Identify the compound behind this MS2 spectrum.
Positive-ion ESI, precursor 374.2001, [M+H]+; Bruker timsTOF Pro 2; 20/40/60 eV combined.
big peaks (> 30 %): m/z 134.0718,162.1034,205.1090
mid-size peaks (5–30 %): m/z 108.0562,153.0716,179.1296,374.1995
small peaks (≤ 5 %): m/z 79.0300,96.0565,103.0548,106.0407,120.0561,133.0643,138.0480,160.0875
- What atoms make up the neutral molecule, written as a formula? C19H24FN5O2
- Identify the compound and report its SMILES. C1CCN(c2ncccn2)CC1NC(=O)NCCc1ccc(OC)c(F)c1
- Name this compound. 3-[2-(3-fluoro-4-methoxyphenyl)ethyl]-1-[1-(pyrimidin-2-yl)piperidin-3-yl]urea
